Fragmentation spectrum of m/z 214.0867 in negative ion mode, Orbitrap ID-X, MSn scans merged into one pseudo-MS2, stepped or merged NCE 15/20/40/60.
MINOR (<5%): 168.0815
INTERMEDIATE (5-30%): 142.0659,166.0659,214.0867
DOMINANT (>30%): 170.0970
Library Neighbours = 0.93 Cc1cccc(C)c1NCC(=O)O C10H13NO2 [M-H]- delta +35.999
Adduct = [M-H]-
Candidate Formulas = C8H14ClN5 (+0.9 ppm), C8H13F4NO (+3.0 ppm), C13H13NO2 (-3.0 ppm), C5H15ClFN5O (-4.4 ppm); 5 CHNOPSFCl formulas within 5 ppm
Formula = C13H13NO2
Neutral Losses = CO2 (carbon dioxide) to 170.0970
Rdbe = 8
Smiles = CCc1c(C)nc2ccccc2c1C(=O)O
